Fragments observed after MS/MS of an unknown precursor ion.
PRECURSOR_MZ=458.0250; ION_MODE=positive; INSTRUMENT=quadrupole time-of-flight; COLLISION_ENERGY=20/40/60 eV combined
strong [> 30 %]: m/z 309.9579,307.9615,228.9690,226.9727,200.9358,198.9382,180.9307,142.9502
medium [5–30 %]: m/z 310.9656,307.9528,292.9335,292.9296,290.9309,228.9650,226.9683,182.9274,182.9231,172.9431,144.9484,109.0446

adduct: [M+H]+
formula: C16H19BrF3NO4S
smiles: CCOC(=O)c1ccc(S(=O)(=O)NC2CCCC(C(F)(F)F)C2)c(Br)c1
